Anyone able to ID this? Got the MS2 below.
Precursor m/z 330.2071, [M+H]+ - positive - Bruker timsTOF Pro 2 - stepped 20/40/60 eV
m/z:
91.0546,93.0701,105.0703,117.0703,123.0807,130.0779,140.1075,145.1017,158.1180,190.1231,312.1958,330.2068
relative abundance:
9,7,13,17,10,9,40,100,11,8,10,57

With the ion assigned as [M+H]+, the free molecule has mass 330.2071 - 1.0073 = 329.1998.
Got 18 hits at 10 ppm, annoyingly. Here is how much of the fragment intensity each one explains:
C13H27N7OS +0.1 ppm, 91%
C20H27NO3 +2.2 ppm, 100%
C14H28N5O2P +5.4 ppm, 100%
C13H24FN7O2 +6.9 ppm, 100%
C15H25F2N5O -8.8 ppm, 91%
Tie-break: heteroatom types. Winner C20H27NO3 (+2.2 ppm, RDBE 8); runner-up C14H28N5O2P needs more element kinds.
Which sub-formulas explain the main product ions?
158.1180 C8H16NO2+, loss of C12H12O
145.1017 C11H13+, loss of C9H15NO3
140.1075 C8H14NO+, loss of C12H14O2
117.0703 C9H9+, loss of C11H19NO3
105.0703 C8H9+, loss of C12H19NO3
The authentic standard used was N-[(1R,3R)-3-hydroxy-7-oxaspiro[3.5]nonan-1-yl]-2-(5,6,7,8-tetrahydronaphthalen-2-yl)acetamide, C20H27NO3, SMILES O=C(Cc1ccc2c(c1)CCCC2)NC1CC(O)C12CCOCC2.
